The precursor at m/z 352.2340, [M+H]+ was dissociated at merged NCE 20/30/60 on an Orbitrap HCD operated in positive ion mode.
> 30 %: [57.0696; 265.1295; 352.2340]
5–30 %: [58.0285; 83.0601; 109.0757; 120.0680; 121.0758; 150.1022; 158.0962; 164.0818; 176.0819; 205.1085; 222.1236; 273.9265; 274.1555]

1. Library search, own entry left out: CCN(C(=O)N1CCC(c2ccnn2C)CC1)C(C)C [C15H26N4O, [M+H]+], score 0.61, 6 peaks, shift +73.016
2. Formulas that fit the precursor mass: C15H31F2N5S (-0.3 ppm), C17H29N5O3 (-0.9 ppm), C12H30ClN9O (+1.5 ppm), C14H30FN5O4 (-4.2 ppm); 8 CHNOPSFCl formulas within 5 ppm
3. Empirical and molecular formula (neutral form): C17H29N5O3
4. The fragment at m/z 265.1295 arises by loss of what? C5H13N
5. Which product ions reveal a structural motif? 57.0696 = butyl cation
6. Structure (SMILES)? COCC(=O)NC1CN(C(=O)N(C)CC(C)C)CC1c1nccn1C
